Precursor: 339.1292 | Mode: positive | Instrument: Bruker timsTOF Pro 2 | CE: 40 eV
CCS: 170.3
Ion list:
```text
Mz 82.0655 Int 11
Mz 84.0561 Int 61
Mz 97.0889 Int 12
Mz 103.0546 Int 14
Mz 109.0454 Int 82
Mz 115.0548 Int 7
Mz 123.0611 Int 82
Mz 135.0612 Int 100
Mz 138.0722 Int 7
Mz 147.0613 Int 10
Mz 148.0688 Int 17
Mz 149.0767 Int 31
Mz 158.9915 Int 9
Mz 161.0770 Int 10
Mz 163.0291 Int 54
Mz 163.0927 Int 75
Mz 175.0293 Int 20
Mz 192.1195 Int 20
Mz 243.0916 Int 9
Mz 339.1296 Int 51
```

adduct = [M+H]+
formula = C15H19FN4O2S
smiles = O=S(=O)(c1nncn1C)N1CCCC(c2ccc(F)cc2)CC1
